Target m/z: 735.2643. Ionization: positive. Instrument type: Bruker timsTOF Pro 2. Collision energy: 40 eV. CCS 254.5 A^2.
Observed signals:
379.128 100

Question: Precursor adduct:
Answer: [2M+Na]+
Question: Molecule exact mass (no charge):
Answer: 356.1372
Question: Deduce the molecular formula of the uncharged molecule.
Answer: C19H20N2O5
Question: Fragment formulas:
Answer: 379.128 C19H20N2NaO5+
